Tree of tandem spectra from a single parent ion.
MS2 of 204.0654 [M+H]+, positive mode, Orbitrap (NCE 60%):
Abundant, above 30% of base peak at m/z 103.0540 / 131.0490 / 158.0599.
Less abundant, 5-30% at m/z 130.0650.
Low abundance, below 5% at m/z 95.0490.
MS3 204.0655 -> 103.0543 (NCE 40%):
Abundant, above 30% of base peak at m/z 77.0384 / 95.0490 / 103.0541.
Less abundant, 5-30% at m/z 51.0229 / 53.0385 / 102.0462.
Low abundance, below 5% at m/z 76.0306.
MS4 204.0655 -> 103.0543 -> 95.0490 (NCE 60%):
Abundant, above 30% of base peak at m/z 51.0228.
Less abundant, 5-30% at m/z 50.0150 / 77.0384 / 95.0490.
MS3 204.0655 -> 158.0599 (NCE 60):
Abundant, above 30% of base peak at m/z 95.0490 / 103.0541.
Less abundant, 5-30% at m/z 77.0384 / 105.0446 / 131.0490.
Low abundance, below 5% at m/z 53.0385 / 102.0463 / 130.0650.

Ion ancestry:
C11H10NO3+ -(CH2O2)-> C10H8NO+
Formula: C11H9NO3
Smiles: O=C(O)Cc1cc2ccccc2c(=O)[nH]1
